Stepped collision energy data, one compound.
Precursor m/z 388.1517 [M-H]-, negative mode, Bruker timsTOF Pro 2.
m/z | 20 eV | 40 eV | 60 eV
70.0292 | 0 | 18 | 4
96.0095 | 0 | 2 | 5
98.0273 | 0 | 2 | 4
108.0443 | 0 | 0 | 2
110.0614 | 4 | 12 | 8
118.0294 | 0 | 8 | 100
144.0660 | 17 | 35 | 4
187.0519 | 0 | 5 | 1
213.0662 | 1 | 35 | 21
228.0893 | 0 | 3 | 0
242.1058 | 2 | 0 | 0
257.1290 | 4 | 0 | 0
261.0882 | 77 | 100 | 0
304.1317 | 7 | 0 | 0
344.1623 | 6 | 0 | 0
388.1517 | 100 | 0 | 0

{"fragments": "213.0662 C12H9N2O2-; 144.0660 C6H10NO3-; 110.0614 C6H8NO-; 70.0292 C3H4NO-", "formula": "C19H23N3O6", "smiles": "CCOc1ccc(-c2noc(CCC(=O)N3CCOC(CC(=O)O)C3)n2)cc1"}
